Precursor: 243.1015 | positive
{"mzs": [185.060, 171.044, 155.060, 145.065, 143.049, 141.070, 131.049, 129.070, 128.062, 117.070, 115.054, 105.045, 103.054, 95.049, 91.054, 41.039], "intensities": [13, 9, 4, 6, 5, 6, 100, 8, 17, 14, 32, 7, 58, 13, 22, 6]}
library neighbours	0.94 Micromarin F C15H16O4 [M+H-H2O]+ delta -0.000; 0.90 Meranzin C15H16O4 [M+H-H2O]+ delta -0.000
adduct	[M+H-H2O]+
neutral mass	260.1049
candidate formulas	C15H16O4 (-0.3 ppm), C10H17ClN4O2 (+3.0 ppm), C8H13F5N4 (-4.8 ppm); 12 CHNOPSFCl formulas within 5 ppm
formula	C15H16O4
np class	Shikimates and Phenylpropanoids; Coumarins; Simple coumarins
groups	alcohol, methoxy, benzene ring
name	Auraptenol
smiles	C=C(C)C(O)Cc1c(OC)ccc2ccc(=O)oc12
instrument	Orbitrap ID-X
collision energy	NCE 60%
